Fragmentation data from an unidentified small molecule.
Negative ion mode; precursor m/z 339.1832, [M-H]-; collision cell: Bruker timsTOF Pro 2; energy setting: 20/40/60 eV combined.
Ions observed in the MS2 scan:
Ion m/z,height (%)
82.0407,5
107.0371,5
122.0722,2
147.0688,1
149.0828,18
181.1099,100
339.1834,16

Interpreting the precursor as [M-H]- gives M = 339.1832 + 1.0073, i.e. 340.1905 Da.
Accurate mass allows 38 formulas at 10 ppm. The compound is C19H24N4O2 (+1.6 ppm, 10 rings plus double bonds).
Observed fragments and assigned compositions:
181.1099 C8H13N4O-, loss of C11H10O
149.0828 C7H9N4-, loss of C12H14O2
107.0371 C4H3N4-, loss of C15H20O2
82.0407 C3H4N3-, loss of C16H19NO2
Observed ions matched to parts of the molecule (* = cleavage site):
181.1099 *N1CC(OC)CC1c1nc(C)n[nH]1
149.0828 *C1CC(c2nc(C)n[nH]2)N(*)C1
82.0407 *c1nc(C)n[nH]1
The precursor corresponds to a C19H24N4O2 species with structure COC1CC(c2nc(C)n[nH]2)N(C(=O)Cc2ccc3c(c2)CCC3)C1.
